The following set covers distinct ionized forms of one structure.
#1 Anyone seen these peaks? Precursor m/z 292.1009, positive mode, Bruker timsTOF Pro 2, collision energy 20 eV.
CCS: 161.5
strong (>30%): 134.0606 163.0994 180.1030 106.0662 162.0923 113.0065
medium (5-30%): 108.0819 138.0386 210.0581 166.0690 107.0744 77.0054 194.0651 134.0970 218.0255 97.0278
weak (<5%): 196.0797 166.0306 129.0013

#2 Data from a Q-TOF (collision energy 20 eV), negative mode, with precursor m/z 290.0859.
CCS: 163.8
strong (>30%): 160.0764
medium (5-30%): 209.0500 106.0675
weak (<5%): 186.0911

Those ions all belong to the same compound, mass 291.0936 from 292.1009 as [M+H]+; 291.0932 from 290.0859 as [M-H]-.
1. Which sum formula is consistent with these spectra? C15H17NO3S
2. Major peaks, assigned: from the [M+H]+ precursor, 163.0994 C10H13NO+, 162.0923 C10H12NO+, 134.0606 C8H8NO+, 113.0065 C5H5OS+, 106.0662 C7H8N+
3. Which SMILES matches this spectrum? Cc1occc1S(=O)C(C)C(=O)Nc1ccccc1C
